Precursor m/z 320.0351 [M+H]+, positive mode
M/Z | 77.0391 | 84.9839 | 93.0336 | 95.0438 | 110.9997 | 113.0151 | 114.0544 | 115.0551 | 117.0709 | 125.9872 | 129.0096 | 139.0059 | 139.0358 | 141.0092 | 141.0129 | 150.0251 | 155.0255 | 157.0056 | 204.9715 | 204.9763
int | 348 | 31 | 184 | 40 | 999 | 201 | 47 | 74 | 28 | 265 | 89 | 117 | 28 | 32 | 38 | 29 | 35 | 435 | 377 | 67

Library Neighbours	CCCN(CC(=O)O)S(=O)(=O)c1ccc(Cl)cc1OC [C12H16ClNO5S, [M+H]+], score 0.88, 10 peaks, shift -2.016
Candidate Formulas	C14H11ClN3O2P (+0.3 ppm), C12H14ClNO5S (-0.9 ppm), C16H6ClN5O (+5.4 ppm), C15H10ClNO5 (+9.6 ppm), C11H9N7OS2 (-10.0 ppm); 78 CHNOPSFCl formulas within 10 ppm
Formula	C12H14ClNO5S
Smiles	C=CCN(CC(=O)O)S(=O)(=O)c1ccc(Cl)cc1OC
Instrument	Bruker timsTOF Pro 2
Collision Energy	40 eV
Ccs	185.9
